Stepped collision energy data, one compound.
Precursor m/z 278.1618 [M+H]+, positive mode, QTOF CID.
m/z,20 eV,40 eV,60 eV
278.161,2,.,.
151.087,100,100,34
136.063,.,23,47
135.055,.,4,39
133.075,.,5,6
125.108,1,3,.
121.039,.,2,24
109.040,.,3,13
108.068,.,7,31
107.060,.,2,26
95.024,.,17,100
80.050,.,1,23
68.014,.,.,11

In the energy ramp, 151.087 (C8H11N2O+) starts as the base peak and 95.024 (C4H3N2O+) ends as it.
{"fragments": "151.087 C8H11N2O+, 135.055 C7H7N2O+, 121.039 C6H5N2O+, 109.040 C5H5N2O+, 108.068 C6H8N2+, 107.060 C6H7N2+, 95.024 C4H3N2O+, 68.014 C3H2NO+", "formula": "C13H19N5O2", "smiles": "Cc1nc(C(C)NC(=O)c2c[nH]nc2C(C)(C)C)no1"}
